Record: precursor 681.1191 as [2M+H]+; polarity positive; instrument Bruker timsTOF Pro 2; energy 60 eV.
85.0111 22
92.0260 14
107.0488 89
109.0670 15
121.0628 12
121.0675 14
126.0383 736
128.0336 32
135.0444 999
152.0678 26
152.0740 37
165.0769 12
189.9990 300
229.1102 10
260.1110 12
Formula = C14H16N2O4S2
Fragments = 189.9990 C6H8NO2S2+, 135.0444 C8H7O2+, 107.0488 C7H7O+
Smiles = CNS(=O)(=O)c1ccc(CNC(=O)c2cccc(OC)c2)s1
